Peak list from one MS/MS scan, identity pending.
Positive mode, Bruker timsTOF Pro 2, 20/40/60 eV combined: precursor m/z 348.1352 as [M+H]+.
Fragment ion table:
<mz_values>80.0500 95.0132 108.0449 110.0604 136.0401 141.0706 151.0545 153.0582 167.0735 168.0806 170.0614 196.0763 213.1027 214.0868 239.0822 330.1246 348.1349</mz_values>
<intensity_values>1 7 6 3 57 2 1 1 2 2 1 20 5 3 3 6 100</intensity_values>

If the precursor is [M+H]+, then M = 348.1352 - 1.0073 = 347.1279 Da.
77 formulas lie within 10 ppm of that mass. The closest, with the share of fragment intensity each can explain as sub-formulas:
C17H18FN3O4 -0.6 ppm, 100%
C20H17N3O3 +2.7 ppm, 100%
C10H15F2N9O3 +3.8 ppm, 100%
Tie-break: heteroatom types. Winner C20H17N3O3 (+2.7 ppm, RDBE 14); runner-up C17H18FN3O4 needs more element kinds.
Interpretation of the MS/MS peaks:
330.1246 C20H16N3O2+, loss of water (H2O)
239.0822 C14H11N2O2+, loss of C6H7NO
213.1027 C13H13N2O+, loss of C7H5NO2
196.0763 C13H10NO+, loss of C7H8N2O2
136.0401 C7H6NO2+, loss of C13H12N2O
110.0604 C6H8NO+, loss of C14H10N2O2
108.0449 C6H6NO+, loss of C14H12N2O2
Final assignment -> N-[6-(2,3-dihydro-1-benzofuran-5-yl)pyridin-2-yl]-1-methyl-6-oxo-1,6-dihydropyridine-3-carboxamide, C20H17N3O3, Cn1cc(C(=O)Nc2cccc(-c3ccc4c(c3)CCO4)n2)ccc1=O
